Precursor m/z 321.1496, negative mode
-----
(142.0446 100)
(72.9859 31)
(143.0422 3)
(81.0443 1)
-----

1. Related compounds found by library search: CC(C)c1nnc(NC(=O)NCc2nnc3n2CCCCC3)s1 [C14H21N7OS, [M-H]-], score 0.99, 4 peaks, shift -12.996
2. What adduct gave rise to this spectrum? [M-H]-
3. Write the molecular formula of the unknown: C14H22N6OS
4. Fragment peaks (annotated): 142.0446 C5H8N3S-
5. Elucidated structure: Cc1nn(C(C)C)c(C)c1NC(=O)Nc1nnc(C(C)C)s1
6. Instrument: Bruker timsTOF Pro 2
7. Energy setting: 40 eV
8. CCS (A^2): 211.7
